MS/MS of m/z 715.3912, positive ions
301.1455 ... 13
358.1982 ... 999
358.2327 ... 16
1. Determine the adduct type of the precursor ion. [2M+H]+
2. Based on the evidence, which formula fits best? C17H23N7O2
3. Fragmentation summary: 358.1982 C17H24N7O2+
4. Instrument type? Bruker timsTOF Pro 2
5. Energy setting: 20 eV
6. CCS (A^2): 281.6
